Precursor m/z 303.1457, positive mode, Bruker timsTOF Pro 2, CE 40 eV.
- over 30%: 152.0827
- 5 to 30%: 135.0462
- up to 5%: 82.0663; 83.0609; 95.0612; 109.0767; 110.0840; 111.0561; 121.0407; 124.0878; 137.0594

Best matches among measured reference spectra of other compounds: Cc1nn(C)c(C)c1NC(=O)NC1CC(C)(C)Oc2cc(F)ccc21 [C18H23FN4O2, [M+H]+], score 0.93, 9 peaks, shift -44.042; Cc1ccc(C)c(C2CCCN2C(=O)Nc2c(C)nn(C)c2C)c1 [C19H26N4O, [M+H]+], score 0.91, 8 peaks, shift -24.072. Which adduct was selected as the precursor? [M+H]+. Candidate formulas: C9H24Cl2N6O (-1.5 ppm), C15H18N4O3 (+1.8 ppm), C14H23ClN2O3 (-4.3 ppm), C12H24F2O4S (+6.9 ppm); 33 CHNOPSFCl formulas within 10 ppm. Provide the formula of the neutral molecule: C15H18N4O3. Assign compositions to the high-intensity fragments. 152.0827 C7H10N3O+, 135.0462 C8H7O2+, 109.0767 C6H9N2+. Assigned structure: Cc1nn(C)c(C)c1NC(=O)NCc1cccc(C(=O)O)c1.
